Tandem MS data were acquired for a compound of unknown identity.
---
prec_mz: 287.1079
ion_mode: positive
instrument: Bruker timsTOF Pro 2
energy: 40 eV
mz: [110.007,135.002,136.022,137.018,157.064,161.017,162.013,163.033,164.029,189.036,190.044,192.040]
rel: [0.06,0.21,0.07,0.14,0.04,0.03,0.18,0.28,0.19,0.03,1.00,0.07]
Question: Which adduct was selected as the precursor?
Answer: [M+H]+
Question: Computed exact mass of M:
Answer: 286.1001
Question: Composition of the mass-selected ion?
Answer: C13H15N6S+
Question: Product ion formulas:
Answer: 190.044 C9H8N3S+; 164.029 C7H6N3S+; 163.033 C8H7N2S+; 162.013 C7H4N3S+; 135.002 C6H3N2S+
Question: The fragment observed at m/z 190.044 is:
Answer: C9H8N3S+
Question: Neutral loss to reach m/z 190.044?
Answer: C4H7N3
Question: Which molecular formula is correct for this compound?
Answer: C13H14N6S
Question: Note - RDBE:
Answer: 10
Question: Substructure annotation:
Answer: thiophene, pyrimidine
Question: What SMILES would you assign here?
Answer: Cc1nc(C)n(C2CN(c3ncnc4sccc34)C2)n1
